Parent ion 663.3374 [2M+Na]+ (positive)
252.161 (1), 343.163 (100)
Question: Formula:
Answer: C17H24N2O4
Question: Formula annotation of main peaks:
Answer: 343.163 C17H24N2NaO4+
Question: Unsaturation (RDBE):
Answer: 7
Question: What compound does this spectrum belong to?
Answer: 4-(4-cyclopropyl-1,3-oxazole-5-carbonyl)-2,2-dimethyl-1,8-dioxa-4-azaspiro[5.5]undecane
Question: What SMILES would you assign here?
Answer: CC1(C)CN(C(=O)c2ocnc2C2CC2)CC2(CCCOC2)O1
Question: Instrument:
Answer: Bruker timsTOF Pro 2
Question: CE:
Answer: 60 eV
Question: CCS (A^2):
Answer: 250.2
